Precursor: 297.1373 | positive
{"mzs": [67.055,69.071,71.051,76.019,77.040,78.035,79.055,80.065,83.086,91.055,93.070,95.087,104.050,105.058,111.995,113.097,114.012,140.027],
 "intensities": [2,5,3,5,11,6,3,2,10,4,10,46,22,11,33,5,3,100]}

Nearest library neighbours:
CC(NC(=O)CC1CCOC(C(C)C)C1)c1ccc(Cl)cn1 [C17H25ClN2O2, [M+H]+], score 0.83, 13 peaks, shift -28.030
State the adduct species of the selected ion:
[M+H]+
Candidate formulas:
C15H21ClN2O2 (+2.9 ppm), C21H16N2 (-4.5 ppm), C10H22Cl2N6 (+5.8 ppm), C11H19F3N4S (+6.0 ppm), C8H15F3N8O (-7.0 ppm); 29 CHNOPSFCl formulas within 10 ppm
Which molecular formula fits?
C15H21ClN2O2
Note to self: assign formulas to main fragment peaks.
140.027 C7H7ClN+, 111.995 C5H3ClN+, 105.058 C7H7N+, 104.050 C7H6N+, 95.087 C7H11+, 93.070 C7H9+, 83.086 C6H11+, 77.040 C6H5+
Proposed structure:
CCC1(C(=O)NC(C)c2ccc(Cl)cn2)CCOCC1
Instrument:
Bruker timsTOF Pro 2
Energy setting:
60 eV
Collision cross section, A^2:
166.7
